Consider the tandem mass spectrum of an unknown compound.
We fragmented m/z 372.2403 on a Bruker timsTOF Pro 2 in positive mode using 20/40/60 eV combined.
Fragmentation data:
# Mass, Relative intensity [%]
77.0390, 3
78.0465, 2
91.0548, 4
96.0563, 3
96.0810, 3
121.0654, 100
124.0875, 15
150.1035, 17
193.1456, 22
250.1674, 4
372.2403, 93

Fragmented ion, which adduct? [M+H]+
Best-matching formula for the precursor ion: C20H30N5O2+
Assign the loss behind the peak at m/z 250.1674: C8H10O
Formula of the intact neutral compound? C20H29N5O2
Name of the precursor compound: 2-[3-(4-ethyl-4H-1,2,4-triazol-3-yl)piperidin-1-yl]-N-[(4-methoxyphenyl)methyl]-N-methylacetamide
Q: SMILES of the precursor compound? CCn1cnnc1C1CCCN(CC(=O)N(C)Cc2ccc(OC)cc2)C1
